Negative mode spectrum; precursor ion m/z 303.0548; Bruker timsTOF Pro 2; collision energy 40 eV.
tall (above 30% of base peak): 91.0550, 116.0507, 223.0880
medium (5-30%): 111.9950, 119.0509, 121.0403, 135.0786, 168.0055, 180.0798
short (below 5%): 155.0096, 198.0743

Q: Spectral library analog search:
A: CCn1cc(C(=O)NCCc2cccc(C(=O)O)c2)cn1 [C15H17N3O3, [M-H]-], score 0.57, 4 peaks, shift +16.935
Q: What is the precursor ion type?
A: [M-H]-
Q: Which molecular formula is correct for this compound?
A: C15H13ClN2O3
Q: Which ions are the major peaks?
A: 223.0880 C14H11N2O-; 119.0509 C8H7O-; 116.0507 C8H6N-; 111.9950 C5H3ClN-; 91.0550 C7H7-
Q: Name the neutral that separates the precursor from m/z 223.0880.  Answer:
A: CHClO2
Q: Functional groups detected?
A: carboxylic acid, amide, benzene ring, pyridine, aryl chloride
Q: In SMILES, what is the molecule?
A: c1(CC(NC(=O)c2cc(Cl)ccn2)C(=O)O)ccccc1
